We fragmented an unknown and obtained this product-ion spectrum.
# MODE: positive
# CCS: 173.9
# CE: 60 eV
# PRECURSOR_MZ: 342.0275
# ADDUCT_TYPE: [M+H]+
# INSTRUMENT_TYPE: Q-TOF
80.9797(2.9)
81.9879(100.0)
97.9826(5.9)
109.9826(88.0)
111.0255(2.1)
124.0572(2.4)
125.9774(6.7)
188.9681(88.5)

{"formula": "C14H12FNO4S2", "smiles": "CS(=O)(=O)c1csc(C(=O)N2CCOc3ccc(F)cc32)c1"}
